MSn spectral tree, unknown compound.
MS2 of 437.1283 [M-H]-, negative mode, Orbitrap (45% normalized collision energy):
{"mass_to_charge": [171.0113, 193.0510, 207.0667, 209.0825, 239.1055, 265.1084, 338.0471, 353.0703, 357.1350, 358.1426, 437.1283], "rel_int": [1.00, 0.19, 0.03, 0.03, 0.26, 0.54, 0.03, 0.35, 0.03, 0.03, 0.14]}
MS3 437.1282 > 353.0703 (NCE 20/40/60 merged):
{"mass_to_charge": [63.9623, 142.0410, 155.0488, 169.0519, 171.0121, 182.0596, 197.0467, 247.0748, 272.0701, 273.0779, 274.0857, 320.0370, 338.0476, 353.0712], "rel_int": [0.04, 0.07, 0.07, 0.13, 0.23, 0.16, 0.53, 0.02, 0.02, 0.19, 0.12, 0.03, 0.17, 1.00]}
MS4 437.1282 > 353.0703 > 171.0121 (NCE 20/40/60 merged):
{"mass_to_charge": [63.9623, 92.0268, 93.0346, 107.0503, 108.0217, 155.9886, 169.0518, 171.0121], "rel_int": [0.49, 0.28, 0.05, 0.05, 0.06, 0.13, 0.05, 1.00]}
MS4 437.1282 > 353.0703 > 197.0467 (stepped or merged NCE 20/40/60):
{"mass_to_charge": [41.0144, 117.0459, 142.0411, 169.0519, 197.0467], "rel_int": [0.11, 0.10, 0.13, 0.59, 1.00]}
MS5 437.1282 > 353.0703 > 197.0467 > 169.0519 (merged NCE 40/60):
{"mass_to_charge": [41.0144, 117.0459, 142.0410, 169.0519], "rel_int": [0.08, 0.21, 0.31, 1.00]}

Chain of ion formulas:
C22H21N4O4S- -(C5H8O)-> C17H13N4O3S- -(C10H6N4)-> C7H7O3S-
{"formula": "C22H22N4O4S", "smiles": "COc1ccc(S(=O)(=O)c2c(N)n(CC3CCCO3)c3nc4ccccc4nc23)cc1"}
